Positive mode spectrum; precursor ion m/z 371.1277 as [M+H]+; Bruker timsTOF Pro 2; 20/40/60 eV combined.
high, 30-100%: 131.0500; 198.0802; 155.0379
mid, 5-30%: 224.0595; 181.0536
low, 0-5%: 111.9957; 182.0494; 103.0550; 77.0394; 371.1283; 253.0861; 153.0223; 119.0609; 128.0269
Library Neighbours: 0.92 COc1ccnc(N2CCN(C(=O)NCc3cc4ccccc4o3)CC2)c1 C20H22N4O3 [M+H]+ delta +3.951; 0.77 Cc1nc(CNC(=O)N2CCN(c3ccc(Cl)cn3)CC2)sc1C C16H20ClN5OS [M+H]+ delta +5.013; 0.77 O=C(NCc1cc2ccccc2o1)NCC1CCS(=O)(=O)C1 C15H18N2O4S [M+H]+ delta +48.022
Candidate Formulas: C19H19ClN4O2 (+2.1 ppm), C15H27ClO6S (-3.4 ppm), C13H23F5O4S (-8.9 ppm); 120 CHNOPSFCl formulas within 10 ppm
Formula: C19H19ClN4O2
Fragments: 224.0595 C10H11ClN3O+, 198.0802 C9H13ClN3+, 182.0494 C8H9ClN3+, 181.0536 C9H10ClN2+, 155.0379 C7H8ClN2+, 131.0500 C9H7O+, 111.9957 C5H3ClN+, 103.0550 C8H7+
Groups: urea; benzene ring; pyridine; piperazine; furan; aryl chloride
Smiles: O=C(NCc1cc2ccccc2o1)N1CCN(c2ccc(Cl)cn2)CC1
